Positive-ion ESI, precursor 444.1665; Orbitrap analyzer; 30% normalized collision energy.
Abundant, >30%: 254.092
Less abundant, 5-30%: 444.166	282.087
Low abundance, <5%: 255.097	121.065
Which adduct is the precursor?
[M+H]+
What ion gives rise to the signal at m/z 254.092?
C14H12N3O2+
Identify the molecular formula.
C24H21N5O4
RDB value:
17
Which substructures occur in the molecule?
methoxy; benzene ring; pyrazole
Q: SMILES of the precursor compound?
CCOc1cccc(-c2noc(Cn3ccn4nc(-c5cccc(OC)c5)cc4c3=O)n2)c1
Name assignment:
5-{[3-(3-ETHOXYPHENYL)-1,2,4-OXADIAZOL-5-YL]METHYL}-2-(3-METHOXYPHENYL)-4H,5H-PYRAZOLO[1,5-A]PYRAZIN-4-ONE
